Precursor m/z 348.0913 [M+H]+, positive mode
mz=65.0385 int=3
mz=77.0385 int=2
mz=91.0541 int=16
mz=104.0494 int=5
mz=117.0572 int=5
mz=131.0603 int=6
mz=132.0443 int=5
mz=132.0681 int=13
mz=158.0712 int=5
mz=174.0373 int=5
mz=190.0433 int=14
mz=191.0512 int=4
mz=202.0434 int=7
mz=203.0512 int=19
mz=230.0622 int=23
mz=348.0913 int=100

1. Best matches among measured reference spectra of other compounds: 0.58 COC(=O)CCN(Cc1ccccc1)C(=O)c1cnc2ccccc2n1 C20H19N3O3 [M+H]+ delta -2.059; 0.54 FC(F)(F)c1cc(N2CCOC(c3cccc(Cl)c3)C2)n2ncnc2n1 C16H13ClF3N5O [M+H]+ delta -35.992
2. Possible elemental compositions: C18H13N5OS (-0.2 ppm), C10H15ClFN9S (-1.0 ppm), C19H19Cl2NO (-1.0 ppm), C9H13F4N5O5 (-3.6 ppm), C17H17NO5S (+3.7 ppm); 39 CHNOPSFCl formulas within 5 ppm
3. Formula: C18H13N5OS
4. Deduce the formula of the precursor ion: C18H14N5OS+
5. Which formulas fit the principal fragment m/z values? 132.0443 C8H6NO+, 104.0494 C7H6N+, 91.0541 C7H7+
6. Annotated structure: c1ccc(Cc2nnc3sc(Cc4noc5ccccc45)nn23)cc1
7. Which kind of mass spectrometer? Orbitrap ID-X, MSn scans merged into one pseudo-MS2
8. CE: stepped or merged NCE 20/40/45/60
